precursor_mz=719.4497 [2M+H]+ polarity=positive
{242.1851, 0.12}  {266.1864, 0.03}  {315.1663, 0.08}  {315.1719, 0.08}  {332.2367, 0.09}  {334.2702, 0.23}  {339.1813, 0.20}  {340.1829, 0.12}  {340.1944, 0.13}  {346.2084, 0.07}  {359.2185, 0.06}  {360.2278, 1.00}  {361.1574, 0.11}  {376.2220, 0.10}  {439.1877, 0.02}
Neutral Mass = 359.2209
Formula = C20H29N3O3
Groups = amide; tertiary amine; benzene ring; piperidine
Smiles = O1CCC(C(N)=O)C1C1CCN(Cc2cccc(C(=O)N(C)C)c2)CC1
Instrument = Bruker timsTOF Pro 2
Collision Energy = stepped 20/40/60 eV
Ccs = 254.1
